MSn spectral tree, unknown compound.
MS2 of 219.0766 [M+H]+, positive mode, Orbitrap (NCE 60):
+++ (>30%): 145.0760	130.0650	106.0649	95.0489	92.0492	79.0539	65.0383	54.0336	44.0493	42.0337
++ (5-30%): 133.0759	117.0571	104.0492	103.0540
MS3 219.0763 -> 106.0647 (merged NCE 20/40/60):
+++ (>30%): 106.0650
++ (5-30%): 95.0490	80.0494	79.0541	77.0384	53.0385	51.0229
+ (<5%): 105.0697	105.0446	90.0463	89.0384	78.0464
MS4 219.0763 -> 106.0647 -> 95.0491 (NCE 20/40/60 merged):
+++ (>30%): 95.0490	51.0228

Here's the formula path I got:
C11H11N2O3+ -(C4H3NO3)-> C7H8N+
formula: C11H10N2O3
smiles: CC1=NN(c2ccc(C(=O)O)cc2)C(=O)C1
